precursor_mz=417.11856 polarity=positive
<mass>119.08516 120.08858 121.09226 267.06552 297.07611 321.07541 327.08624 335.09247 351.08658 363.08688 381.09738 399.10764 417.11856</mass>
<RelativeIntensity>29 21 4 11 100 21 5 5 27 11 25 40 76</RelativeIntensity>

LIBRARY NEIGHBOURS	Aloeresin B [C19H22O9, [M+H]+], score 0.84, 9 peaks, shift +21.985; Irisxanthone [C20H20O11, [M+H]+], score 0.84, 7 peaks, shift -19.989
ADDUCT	[M+H]+
NEUTRAL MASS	416.1107
CANDIDATE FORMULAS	C17H17ClN8O3 (+0.2 ppm), C21H20O9 (+1.3 ppm), C19H23Cl2F5 (+3.8 ppm), C16H22Cl2N6O3 (-4.2 ppm), C18H25Cl2F3O3 (-4.8 ppm); 120 CHNOPSFCl formulas within 5 ppm
FORMULA	C21H20O9
CLASS	Isoflavonoid C-glycosides
NP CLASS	Shikimates and Phenylpropanoids / Isoflavonoids / Isoflavones
SMILES	O=c1c(-c2ccc(O)cc2)coc2c(C3OC(CO)C(O)C(O)C3O)c(O)ccc12
NAME	Puerarin
MAIN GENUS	Pueraria
INSTRUMENT	Orbitrap ID-X
COLLISION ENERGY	NCE 20
